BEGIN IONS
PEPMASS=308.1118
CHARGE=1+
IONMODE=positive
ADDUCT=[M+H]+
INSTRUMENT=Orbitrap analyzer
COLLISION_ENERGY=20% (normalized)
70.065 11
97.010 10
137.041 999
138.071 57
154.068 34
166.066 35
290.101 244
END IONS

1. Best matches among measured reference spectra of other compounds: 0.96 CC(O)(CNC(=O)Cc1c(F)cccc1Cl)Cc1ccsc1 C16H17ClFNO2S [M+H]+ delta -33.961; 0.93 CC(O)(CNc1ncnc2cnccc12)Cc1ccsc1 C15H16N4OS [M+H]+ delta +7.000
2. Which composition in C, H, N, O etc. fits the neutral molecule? C16H18FNO2S
3. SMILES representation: CC(O)(CNC(=O)Cc1ccc(F)cc1)Cc1ccsc1
4. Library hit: 2-(4-fluorophenyl)-N-{2-hydroxy-2-[(thiophen-3-yl)methyl]propyl}acetamide
